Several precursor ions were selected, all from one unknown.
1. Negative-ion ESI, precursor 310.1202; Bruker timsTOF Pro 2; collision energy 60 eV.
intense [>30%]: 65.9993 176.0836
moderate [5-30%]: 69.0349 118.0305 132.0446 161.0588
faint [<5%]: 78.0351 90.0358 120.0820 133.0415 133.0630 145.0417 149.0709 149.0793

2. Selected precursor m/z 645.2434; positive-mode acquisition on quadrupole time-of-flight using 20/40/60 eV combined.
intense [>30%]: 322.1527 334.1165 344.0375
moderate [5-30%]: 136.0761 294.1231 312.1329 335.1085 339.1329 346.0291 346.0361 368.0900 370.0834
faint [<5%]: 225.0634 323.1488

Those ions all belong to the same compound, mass 311.1275 from 310.1202 as [M-H]-; 311.1271 from 645.2434 as [2M+Na]+.
Empirical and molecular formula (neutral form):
C17H17N3O3
Major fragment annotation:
from the [M-H]- precursor, 176.0836 C9H10N3O-; 132.0446 C8H6NO-
Annotated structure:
CCc1nn(Cc2cccc(C(=O)O)c2)c(=O)c(C#N)c1CC
State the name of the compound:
3-[(5-cyano-3,4-diethyl-6-oxo-1,6-dihydropyridazin-1-yl)methyl]benzoic acid
